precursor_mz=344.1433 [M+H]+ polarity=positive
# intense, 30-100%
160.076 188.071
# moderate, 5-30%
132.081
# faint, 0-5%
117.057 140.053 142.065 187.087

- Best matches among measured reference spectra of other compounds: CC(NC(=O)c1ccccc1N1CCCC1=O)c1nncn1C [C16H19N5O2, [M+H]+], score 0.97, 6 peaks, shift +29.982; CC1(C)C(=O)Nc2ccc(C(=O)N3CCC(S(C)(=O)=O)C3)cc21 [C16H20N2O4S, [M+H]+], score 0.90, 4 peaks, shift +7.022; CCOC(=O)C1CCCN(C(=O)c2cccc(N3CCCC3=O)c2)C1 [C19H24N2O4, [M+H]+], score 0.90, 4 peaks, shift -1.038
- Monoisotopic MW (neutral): 343.1354
- Formula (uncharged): C18H21N3O2S
- Which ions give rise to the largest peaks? 188.071 C11H10NO2+, 160.076 C10H10NO+, 132.081 C9H10N+
- Which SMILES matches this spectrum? CCC(NC(=O)c1ccccc1N1CCCC1=O)c1nc(C)cs1
- What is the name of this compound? N-[1-(4-methyl-1,3-thiazol-2-yl)propyl]-2-(2-oxopyrrolidin-1-yl)benzamide
- Which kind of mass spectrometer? Bruker timsTOF Pro 2
- CE: 40 eV
- Collision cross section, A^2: 175.4
